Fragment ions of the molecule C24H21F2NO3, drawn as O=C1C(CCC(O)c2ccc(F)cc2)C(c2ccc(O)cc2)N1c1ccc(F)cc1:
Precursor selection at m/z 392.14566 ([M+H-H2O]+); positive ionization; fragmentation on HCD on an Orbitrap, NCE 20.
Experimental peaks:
mz_array: [133.06465, 135.06027, 392.14496, 161.05959, 201.07086, 147.04388, 244.09283, 364.14917, 214.06606, 253.10211, 107.04896]
intensity_array: [100, 62, 32, 14, 11, 7, 4, 3, 3, 3, 2]
annotation: ["C9H9O+", "C9H8F+", "C24H20F2NO2+", "C10H9O2+", "C13H10FO+", "C9H7O2+", null, "C23H20F2NO+", "C13H9FNO+", "C17H14FO+", "C7H7O+"]
